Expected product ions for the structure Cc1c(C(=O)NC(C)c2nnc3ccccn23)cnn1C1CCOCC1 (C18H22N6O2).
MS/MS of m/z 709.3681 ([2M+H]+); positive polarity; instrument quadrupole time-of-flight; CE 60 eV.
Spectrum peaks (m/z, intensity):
ABUNDANT [above 30% of base peak] at m/z 146.0713,193.0980,355.1873.
LESS ABUNDANT [5-30%] at m/z 109.0411,120.0564.
LOW ABUNDANCE [below 5%] at m/z 120.0528,152.0822,194.0966.
CCS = 269.9
